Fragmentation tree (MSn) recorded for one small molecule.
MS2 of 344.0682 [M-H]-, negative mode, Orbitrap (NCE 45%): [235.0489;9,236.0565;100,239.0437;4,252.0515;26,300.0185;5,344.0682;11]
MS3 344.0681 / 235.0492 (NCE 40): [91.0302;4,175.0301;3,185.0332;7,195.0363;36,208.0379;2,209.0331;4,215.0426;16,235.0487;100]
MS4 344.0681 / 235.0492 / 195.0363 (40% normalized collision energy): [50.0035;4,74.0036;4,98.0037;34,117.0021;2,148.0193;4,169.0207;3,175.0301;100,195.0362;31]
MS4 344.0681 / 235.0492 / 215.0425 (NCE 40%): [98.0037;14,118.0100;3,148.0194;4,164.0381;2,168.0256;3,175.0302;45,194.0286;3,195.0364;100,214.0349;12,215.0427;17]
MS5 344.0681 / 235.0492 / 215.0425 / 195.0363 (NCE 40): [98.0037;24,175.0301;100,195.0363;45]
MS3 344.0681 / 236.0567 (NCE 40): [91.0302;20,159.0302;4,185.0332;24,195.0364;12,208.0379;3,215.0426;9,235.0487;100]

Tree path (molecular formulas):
C14H13F3N3O2S-, minus C2H7NO2S gives C12H6F3N2-, minus F2H2 gives C12H4FN2-
C14H13F3N3O2S-, minus C2H7NO2S gives C12H6F3N2-, minus FH gives C12H5F2N2-, minus FH gives C12H4FN2-
Question: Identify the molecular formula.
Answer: C14H14F3N3O2S
Question: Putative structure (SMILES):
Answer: CN(C)S(=O)(=O)c1ccc(Nc2cccc(C(F)(F)F)c2)nc1
